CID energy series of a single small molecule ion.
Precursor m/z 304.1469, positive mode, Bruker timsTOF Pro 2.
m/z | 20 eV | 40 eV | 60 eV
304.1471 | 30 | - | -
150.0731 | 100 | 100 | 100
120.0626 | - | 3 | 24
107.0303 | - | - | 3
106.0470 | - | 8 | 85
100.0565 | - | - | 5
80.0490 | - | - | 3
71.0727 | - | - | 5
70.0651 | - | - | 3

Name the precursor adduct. [M+H]+. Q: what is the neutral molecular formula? C13H19F2N3O3. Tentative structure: FC1(F)COCCN(Cc2nnc(C3CCCOC3)o2)C1.
